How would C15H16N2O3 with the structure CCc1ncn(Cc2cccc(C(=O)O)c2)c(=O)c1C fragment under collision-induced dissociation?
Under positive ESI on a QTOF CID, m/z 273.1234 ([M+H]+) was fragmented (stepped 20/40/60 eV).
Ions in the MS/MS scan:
    77.040 14 C6H5+
    79.056 5 C6H7+
    89.040 5 C7H5+
    91.055 3 C7H7+
    107.050 9 C7H7O+
    135.045 100 C8H7O2+
    273.124 56 C15H17N2O3+
CCS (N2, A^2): 167.5
